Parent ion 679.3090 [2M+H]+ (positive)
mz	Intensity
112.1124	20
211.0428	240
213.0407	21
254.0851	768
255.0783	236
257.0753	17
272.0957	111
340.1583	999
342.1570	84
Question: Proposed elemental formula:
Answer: C17H25NO4S
Question: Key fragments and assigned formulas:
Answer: 340.1583 C17H26NO4S+; 272.0957 C12H18NO4S+; 254.0851 C12H16NO3S+; 211.0428 C10H11O3S+
Question: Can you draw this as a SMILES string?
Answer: CCc1ccc(C(=O)N2CCOCC2(C)CC)cc1S(C)(=O)=O
Question: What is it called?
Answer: 3-ethyl-4-(4-ethyl-3-methanesulfonylbenzoyl)-3-methylmorpholine
Question: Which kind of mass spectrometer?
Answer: Bruker timsTOF Pro 2
Question: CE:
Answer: 20/40/60 eV combined
Question: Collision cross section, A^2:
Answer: 249.1
